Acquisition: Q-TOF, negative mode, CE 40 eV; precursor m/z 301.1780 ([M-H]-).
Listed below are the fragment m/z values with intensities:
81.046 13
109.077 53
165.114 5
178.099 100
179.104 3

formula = C15H22N6O
smiles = CCCc1cc(C(=O)N2CCn3c(nnc3C(C)C)C2)[nH]n1
